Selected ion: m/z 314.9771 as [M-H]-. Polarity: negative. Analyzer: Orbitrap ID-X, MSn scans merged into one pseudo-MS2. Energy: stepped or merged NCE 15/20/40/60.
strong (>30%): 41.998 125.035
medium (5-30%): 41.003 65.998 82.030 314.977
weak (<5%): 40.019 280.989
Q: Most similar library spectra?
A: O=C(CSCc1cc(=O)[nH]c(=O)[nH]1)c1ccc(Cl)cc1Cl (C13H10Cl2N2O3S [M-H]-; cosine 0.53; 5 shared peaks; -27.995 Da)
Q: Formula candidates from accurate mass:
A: C7H7ClF2N4O4S (-0.3 ppm), C11HF5N4S (+0.5 ppm), C12H10Cl2N2O2S (+1.2 ppm), C8ClF3N8O (+2.6 ppm), C7H5Cl2F3N6O (-3.2 ppm); 44 CHNOPSFCl formulas within 5 ppm
Q: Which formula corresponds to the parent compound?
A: C12H10Cl2N2O2S
Q: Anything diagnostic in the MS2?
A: 41.998 = cyanate
Q: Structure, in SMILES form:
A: O=c1[nH]c(CSCc2ccc(Cl)cc2Cl)cc(=O)[nH]1
